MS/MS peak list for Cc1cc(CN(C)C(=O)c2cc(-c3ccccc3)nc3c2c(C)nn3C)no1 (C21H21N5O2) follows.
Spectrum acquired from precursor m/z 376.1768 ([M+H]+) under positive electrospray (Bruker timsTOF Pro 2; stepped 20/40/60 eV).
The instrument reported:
- below 5%: 154.066, 195.092, 221.095, 91.055, 320.151, 281.140, 206.074, 193.083
- 5-30%: 180.081, 208.087, 140.050, 181.080, 207.080
- above 30% of base peak: 376.178, 222.103, 250.098
CCS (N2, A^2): 192.4
